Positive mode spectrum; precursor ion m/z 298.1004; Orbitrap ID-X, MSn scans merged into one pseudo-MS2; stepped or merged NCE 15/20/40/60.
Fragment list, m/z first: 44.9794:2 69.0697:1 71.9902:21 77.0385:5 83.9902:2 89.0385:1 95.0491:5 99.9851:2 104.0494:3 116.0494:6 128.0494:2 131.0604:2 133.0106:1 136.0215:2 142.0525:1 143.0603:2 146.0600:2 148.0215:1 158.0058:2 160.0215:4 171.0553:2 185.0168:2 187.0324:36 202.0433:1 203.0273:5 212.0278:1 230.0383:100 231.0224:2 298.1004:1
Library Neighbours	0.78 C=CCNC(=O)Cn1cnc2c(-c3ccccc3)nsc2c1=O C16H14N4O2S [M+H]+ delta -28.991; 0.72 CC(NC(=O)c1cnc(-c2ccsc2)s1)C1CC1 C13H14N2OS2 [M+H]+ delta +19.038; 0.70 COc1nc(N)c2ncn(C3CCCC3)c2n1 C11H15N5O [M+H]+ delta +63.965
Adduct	[M+H]+
Neutral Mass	297.0936
Formula	C16H15N3OS
Precursor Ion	C16H16N3OS+
Neutral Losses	C5H8 (isoprene (C5H8)) to 230.0383
Diagnostic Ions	77.0385 = phenyl
Smiles	CC(C)=CCn1cnc2c(-c3ccccc3)nsc2c1=O
